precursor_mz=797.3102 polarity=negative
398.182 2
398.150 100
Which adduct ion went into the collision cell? [2M-H]-. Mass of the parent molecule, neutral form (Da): 399.1574. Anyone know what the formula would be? C19H22ClN7O. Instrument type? Bruker timsTOF Pro 2. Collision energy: 20 eV. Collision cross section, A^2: 267.5.
